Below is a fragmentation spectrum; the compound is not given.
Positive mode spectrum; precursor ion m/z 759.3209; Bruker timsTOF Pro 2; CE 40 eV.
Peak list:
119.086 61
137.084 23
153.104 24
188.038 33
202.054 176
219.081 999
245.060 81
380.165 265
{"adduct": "[2M+H]+", "formula": "C18H25N3O4S", "smiles": "CCc1cccc(CNC(=O)N2CC3(C2)C(C(=O)NC)CCS3(=O)=O)c1"}
